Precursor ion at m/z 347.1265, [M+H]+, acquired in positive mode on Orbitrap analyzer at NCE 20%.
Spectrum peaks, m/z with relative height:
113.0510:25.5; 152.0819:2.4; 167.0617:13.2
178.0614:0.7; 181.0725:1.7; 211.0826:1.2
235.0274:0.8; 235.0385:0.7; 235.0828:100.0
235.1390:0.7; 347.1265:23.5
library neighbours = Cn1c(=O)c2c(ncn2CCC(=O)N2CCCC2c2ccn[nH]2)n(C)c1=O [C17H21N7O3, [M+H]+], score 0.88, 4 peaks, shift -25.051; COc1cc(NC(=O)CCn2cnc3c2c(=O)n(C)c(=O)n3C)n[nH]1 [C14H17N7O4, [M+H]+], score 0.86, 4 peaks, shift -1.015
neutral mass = 346.1190
candidate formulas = C13H24ClFO7 (-0.7 ppm), C15H15FN6O3 (+0.7 ppm), C12H20Cl2N8 (+1.2 ppm), C12H16F2N6O4 (-2.6 ppm), C14H28ClFO2S2 (-3.2 ppm); 43 CHNOPSFCl formulas within 5 ppm
formula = C15H15FN6O3
rdbe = 11
smiles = c1nc2c(c(=O)n(C)c(=O)n2C)n1CCC(=O)Nc1ccncc1F
